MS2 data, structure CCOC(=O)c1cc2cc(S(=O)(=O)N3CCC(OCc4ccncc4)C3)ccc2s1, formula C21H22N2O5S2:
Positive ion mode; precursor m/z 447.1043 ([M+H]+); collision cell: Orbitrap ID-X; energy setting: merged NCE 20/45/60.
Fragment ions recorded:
| m/z | rel. int. | ion |
|---|---|---|
| 92.0495 | 46 | C6H6N+ |
| 93.0573 | 56 | C6H7N+ |
| 108.0446 | 60 | C6H6NO+ |
| 109.0523 | 38 | C6H7NO+ |
| 149.0064 | 31 | C8H5OS+ |
| 161.0059 | 32 | C9H5OS+ |
| 233.0386 | 100 |  |
| 447.1042 | 48 | C21H23N2O5S2+ |
